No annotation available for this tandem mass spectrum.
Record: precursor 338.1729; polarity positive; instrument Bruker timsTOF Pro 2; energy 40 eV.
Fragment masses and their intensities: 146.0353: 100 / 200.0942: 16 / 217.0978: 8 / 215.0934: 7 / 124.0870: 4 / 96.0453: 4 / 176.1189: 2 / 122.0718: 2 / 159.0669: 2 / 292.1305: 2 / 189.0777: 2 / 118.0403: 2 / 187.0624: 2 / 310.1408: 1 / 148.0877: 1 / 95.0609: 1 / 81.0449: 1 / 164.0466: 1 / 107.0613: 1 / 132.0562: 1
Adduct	[M+H]+
Formula	C17H19N7O
Rdbe	12
Groups	amide, tertiary amine, pyrrolidine, pyrazole, pyrimidine
Smiles	n1cccnc1CN(C)C1CCN(C(=O)c2cc3ncccn3n2)C1
